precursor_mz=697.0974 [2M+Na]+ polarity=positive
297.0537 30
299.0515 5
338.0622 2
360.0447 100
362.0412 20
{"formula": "C16H16ClNO3S", "rdbe": "9", "instrument": "Bruker timsTOF Pro 2", "collision_energy": "40 eV", "ccs": "248.0"}
